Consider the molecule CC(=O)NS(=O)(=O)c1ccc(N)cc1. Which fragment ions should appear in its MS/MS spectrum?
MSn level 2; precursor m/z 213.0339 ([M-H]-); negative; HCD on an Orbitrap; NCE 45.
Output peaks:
MAJOR: 171.0228 58.0294 41.9981 109.0291 108.0211 108.0452 156.0118 79.9568 195.0225 63.9620
